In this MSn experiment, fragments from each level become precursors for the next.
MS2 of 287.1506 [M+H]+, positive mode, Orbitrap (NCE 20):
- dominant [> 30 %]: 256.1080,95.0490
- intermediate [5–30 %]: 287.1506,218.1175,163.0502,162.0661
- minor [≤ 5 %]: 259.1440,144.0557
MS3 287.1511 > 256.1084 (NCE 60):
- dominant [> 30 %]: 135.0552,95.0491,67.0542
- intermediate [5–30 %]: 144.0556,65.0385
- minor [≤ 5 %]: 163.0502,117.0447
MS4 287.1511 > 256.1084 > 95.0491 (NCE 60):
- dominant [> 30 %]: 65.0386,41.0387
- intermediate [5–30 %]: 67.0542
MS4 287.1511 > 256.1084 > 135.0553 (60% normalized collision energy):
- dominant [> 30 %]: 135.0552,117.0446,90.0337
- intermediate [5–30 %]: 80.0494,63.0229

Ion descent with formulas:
C15H19N4O2+ -(CH5N)-> C14H14N3O2+ -(C8H7N3O)-> C6H7O+
C15H19N4O2+ -(CH5N)-> C14H14N3O2+ -(C7H7NO)-> C7H7N2O+
FORMULA	C15H18N4O2
SMILES	c1c[nH]c2ccc(C(=O)NC3CCCC3C(=O)NC)nc12
